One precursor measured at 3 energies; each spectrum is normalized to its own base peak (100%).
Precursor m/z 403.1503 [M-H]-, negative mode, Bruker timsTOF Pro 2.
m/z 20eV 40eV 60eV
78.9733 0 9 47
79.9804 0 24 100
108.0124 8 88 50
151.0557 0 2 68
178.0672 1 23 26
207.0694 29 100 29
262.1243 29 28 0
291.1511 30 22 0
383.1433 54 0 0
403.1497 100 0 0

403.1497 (C21H24FN2O3S-) dominates at low energy and 79.9804 (H2NO2S-) at high energy.
Q: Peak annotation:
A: 383.1433 C21H23N2O3S-, 262.1243 C18H16NO-, 207.0694 C14H9NO-, 178.0672 C10H9FNO-, 151.0557 C12H7-, 108.0124 C2H6NO2S-, 79.9804 H2NO2S-, 78.9733 HNO2S-
Q: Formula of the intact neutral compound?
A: C21H25FN2O3S
Q: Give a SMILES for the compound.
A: CCS(=O)(=O)N1CCC(C(=O)NCc2ccc(-c3ccccc3)cc2F)CC1
